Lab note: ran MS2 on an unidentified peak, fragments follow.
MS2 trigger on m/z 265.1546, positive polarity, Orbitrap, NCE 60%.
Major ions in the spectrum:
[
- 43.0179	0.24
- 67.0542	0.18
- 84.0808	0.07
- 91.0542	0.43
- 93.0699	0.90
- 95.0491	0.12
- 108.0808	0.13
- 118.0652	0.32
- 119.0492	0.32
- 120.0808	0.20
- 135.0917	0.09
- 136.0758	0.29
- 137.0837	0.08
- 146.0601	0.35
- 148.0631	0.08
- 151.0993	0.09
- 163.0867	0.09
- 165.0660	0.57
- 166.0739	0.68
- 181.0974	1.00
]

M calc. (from [M+H]+): 265.1546 - 1.0073 = 264.1473 Da
5 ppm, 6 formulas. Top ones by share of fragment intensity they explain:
C14H20N2O3 -0.3 ppm, 100%
C12H22F2N2S +0.6 ppm, 21%
C7H20N8OS -2.9 ppm, 26%
C9H21ClN6O +3.0 ppm, 45%
C8H21N6O2P +3.6 ppm, 63%
The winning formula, C14H20N2O3, shows a -0.3 ppm deviation and RDBE 6.
My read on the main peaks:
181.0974 C9H13N2O2+, loss of C5H8O
166.0739 C8H10N2O2+, loss of C6H11O
165.0660 C8H9N2O2+, loss of C6H12O
146.0601 C9H8NO+, loss of C5H13NO2
136.0758 C8H10NO+, loss of C6H11NO2
120.0808 C8H10N+, loss of C6H11NO3
119.0492 C8H7O+, loss of C6H14N2O2
118.0652 C8H8N+, loss of C6H13NO3
43.0179 C2H3O+, loss of C12H18N2O2
Our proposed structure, CC(C)c1cc(C(=O)NC2(C)CCOC2)cc(=O)[nH]1, matches the formula C14H20N2O3.
